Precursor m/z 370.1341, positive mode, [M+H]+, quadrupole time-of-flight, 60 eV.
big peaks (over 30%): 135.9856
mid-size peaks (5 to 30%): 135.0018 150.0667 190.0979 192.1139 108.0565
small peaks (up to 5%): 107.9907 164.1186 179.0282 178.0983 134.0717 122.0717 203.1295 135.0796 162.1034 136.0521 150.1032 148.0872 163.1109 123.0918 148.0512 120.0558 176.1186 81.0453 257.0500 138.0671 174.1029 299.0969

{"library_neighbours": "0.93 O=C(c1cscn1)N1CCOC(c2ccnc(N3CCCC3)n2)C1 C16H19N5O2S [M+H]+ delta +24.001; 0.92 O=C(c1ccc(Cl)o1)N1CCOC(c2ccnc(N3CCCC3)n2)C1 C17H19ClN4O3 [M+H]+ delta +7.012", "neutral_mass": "369.1259", "formula": "C18H19N5O2S", "fragments": "192.1139 C10H14N3O+, 190.0979 C10H12N3O+, 150.0667 C7H8N3O+, 135.9856 C6H2NOS+, 135.0018 C6H3N2S+", "smiles": "n1ccc(C2CN(C(=O)c3sccc3C#N)CCO2)nc1N1CCCC1"}
